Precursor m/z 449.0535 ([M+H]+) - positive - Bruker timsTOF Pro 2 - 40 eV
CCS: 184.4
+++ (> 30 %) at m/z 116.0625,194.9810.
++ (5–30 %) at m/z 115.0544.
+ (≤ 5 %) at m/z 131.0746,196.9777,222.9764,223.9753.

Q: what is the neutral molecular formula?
C20H21BrN2O3S
Q: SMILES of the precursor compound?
CS(=O)(=O)N1CCN(C(=O)C2(c3ccccc3Br)CC2)Cc2ccccc21
